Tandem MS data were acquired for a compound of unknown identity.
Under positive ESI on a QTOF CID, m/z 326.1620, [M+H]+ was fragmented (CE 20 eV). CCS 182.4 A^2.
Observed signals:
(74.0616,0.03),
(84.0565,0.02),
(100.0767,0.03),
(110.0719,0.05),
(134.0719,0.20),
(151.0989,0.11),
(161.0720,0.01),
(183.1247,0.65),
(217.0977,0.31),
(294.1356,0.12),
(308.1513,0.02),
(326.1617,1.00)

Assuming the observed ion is [M+H]+, M is 326.1620 - 1.0073 = 325.1547 Da.
A 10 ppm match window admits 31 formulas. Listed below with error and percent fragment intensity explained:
C14H20FN5O3 -0.9 ppm, 100%
C15H24N3O3P -2.5 ppm, 100%
C17H19N5O2 +2.6 ppm, 100%
C14H23N5O2S -7.8 ppm, 100%
Tie-break: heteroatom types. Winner C17H19N5O2 (+2.6 ppm, RDBE 11); runner-up C14H20FN5O3 needs more element kinds.
Taking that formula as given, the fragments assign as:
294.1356 C16H16N5O+, loss of methanol (CH4O)
217.0977 C12H13N2O2+, loss of C5H7N3
183.1247 C8H15N4O+, loss of C9H5NO
151.0989 C7H11N4+, loss of C10H9NO2
134.0719 C7H8N3+, loss of C10H12N2O2
110.0719 C5H8N3+, loss of C12H12N2O2
100.0767 C5H10NO+, loss of C12H10N4O
Here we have 4-{2-[(2S,4R)-4-methoxy-2-(3-methyl-1H-1,2,4-triazol-5-yl)pyrrolidin-1-yl]-2-oxoethyl}benzonitrile, C17H19N5O2, whose SMILES is COC1CC(c2nc(C)n[nH]2)N(C(=O)Cc2ccc(C#N)cc2)C1.
